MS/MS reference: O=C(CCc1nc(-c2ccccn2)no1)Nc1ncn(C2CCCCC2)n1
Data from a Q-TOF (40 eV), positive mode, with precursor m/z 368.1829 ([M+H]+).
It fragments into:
strong (>30%): 120.057 [C6H6N3+] 174.067 [C9H8N3O+]
medium (5-30%): 78.035 [C5H4N+] 85.052 [C2H5N4+] 121.041 139.062 [C5H7N4O+] 156.057 [C9H6N3+] 202.062 [C10H8N3O2+]
weak (<5%): 131.061 [C8H7N2+] 167.057 167.130 [C8H15N4+]
CCS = 189.3
